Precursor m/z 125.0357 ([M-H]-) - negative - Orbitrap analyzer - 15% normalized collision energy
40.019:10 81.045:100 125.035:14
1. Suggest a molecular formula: C5H6N2O2
2. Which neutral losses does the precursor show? CO2 (carbon dioxide) to 81.045
3. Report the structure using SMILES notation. [nH]1nc(C(=O)O)cc1C
